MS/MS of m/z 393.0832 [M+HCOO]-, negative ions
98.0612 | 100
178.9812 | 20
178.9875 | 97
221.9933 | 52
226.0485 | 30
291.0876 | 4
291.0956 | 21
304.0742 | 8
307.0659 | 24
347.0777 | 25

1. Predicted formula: C15H16ClF3N2O2
2. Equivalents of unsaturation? 7
3. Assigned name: 1-[3-chloro-5-(trifluoromethyl)benzoyl]-6-methylpiperidine-3-carboxamide
4. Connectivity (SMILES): CC1CCC(C(N)=O)CN1C(=O)c1cc(Cl)cc(C(F)(F)F)c1
5. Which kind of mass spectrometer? Bruker timsTOF Pro 2
6. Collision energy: 40 eV
7. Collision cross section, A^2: 184.3
